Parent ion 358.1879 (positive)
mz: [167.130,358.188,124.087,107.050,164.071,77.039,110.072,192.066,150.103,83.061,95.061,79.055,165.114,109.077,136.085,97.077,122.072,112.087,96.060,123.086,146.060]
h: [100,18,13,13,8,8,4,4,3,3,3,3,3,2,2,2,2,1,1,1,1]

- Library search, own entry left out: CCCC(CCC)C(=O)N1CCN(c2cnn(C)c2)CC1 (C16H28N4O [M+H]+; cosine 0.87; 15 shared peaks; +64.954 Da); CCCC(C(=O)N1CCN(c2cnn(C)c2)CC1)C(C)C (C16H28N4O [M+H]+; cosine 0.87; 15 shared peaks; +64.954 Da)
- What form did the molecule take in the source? [M+H]+
- Neutral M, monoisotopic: 357.1801
- Deduce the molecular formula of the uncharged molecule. C18H23N5O3
- Annotated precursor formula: C18H24N5O3+
- Major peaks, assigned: 167.130 C8H15N4+; 124.087 C6H10N3+; 107.050 C7H7O+
- Compound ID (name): N-{2-[4-(1-methyl-1H-pyrazol-4-yl)piperazin-1-yl]-2-oxoethyl}-2-phenoxyacetamide
- Compound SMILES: Cn1cc(N2CCN(C(=O)CNC(=O)COc3ccccc3)CC2)cn1
- Which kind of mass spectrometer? Bruker timsTOF Pro 2
- Collision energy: stepped 20/40/60 eV
- CCS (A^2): 187.1
